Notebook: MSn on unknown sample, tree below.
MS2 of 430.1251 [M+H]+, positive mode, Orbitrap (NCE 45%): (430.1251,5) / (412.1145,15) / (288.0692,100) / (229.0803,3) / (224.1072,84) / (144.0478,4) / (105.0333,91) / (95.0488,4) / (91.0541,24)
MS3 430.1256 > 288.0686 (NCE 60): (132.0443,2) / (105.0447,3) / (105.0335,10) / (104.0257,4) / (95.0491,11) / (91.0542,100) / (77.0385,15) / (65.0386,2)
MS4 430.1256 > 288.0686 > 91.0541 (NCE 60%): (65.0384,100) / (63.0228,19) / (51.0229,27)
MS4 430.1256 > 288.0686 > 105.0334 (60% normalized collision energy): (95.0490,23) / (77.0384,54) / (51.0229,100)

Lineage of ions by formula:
C21H24N3O3S2+ -(C6H10N2S)-> C15H14NO3S+ -(C8H7NO3S)-> C7H7+
C21H24N3O3S2+ -(C6H10N2S)-> C15H14NO3S+ -(C8H9NO2S)-> C7H5O+
Q: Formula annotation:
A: C21H23N3O3S2
Q: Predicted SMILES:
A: CC(C)c1csc(NC(=O)c2ccc(S(=O)(=O)N(C)Cc3ccccc3)cc2)n1
